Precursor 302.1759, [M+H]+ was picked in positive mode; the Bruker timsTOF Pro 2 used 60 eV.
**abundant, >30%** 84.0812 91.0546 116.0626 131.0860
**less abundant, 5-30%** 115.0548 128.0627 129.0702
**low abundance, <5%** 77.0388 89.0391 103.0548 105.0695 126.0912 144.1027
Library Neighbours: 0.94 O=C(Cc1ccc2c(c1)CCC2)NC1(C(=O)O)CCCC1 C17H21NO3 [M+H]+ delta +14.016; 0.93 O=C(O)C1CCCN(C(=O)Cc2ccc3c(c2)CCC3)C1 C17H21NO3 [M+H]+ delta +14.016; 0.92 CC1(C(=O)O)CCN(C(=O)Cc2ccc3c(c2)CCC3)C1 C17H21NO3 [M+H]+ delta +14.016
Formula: C18H23NO3
Fragments: 131.0860 C10H11+; 91.0546 C7H7+; 84.0812 C5H10N+
Groups: carboxylic acid; amide; benzene ring; piperidine
Smiles: c1cc2c(cc1CC(=O)N1CCCCC1CC(=O)O)CCC2
